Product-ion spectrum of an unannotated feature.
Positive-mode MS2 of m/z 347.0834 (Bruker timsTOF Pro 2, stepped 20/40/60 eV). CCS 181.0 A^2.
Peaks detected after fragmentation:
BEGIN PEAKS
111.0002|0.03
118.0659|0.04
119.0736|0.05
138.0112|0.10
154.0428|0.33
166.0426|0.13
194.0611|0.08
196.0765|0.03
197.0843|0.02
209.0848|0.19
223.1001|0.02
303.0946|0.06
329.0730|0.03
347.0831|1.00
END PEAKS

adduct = [M+H]+
neutral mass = 346.0754
formula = C14H19ClN2O4S
smiles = O=C(O)CS(=O)(=O)CCN1CCN(c2ccc(Cl)cc2)CC1
